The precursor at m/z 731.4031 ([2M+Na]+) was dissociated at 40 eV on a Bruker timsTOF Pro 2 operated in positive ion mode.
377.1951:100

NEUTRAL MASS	354.2056
FORMULA	C20H26N4O2
